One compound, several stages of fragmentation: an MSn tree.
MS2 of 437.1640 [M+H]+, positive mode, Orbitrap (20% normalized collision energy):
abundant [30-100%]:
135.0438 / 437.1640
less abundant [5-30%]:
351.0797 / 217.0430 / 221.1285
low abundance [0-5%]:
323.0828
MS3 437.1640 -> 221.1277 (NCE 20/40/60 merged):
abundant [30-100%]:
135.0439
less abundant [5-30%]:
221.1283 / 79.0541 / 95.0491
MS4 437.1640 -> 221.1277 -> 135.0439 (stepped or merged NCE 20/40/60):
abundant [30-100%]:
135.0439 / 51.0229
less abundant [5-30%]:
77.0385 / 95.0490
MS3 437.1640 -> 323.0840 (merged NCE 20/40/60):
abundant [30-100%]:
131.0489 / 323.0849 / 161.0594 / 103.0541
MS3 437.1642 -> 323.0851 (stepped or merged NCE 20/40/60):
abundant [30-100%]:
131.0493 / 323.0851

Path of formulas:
C23H25N4O3S+ -(C11H8N2OS)-> C12H17N2O2+ -(C4H10N2)-> C8H7O2+
What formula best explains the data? C23H24N4O3S. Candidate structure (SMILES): O=C(Cc1csc(Nc2ccccc2)n1)N1CCN(Cc2ccc3c(c2)OCO3)CC1.
